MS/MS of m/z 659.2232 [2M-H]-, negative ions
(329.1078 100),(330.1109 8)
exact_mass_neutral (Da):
330.1150
Candidate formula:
C16H18N4O2S
Instrument:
Bruker timsTOF Pro 2
Energy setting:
20 eV
CCS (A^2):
243.9
